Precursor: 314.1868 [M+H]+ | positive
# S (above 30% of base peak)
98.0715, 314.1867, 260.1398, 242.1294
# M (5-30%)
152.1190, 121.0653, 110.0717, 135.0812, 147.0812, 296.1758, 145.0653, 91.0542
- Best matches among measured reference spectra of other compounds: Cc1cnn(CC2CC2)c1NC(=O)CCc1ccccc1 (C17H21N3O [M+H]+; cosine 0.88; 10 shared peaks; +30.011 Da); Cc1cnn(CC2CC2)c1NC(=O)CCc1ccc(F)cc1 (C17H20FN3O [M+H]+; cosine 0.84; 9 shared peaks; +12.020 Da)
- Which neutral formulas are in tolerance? C10H25ClFN7O (+0.7 ppm), C18H23N3O2 (+1.6 ppm), C17H28ClNO2 (-4.3 ppm), C13H24ClN7 (+4.3 ppm); 26 CHNOPSFCl formulas within 10 ppm
- Identify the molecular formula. C18H23N3O2
- Determine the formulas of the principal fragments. 260.1398 C14H18N3O2+; 242.1294 C14H16N3O+; 152.1190 C8H14N3+; 147.0812 C10H11O+; 135.0812 C9H11O+; 121.0653 C8H9O+; 110.0717 C5H8N3+; 98.0715 C4H8N3+
- Connectivity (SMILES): COc1cccc(CCC(=O)Nc2c(C)cnn2CC2CC2)c1
- Instrument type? Bruker timsTOF Pro 2
- Energy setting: stepped 20/40/60 eV
- CCS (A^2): 174.8
